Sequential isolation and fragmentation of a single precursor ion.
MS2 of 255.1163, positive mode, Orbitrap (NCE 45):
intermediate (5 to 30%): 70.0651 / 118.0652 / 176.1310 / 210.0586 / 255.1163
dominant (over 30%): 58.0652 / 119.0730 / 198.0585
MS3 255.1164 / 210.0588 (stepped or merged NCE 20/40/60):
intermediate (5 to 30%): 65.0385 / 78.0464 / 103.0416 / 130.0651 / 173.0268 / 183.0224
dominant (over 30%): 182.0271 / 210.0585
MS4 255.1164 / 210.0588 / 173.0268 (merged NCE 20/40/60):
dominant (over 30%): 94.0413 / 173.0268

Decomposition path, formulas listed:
C12H19N2O2S+, minus C2H7N gives C10H12NO2S+
{"adduct": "[M+H]+", "formula": "C12H18N2O2S", "smiles": "c1cc(S(C)(=O)=O)ccc1N1CCN(C)CC1"}
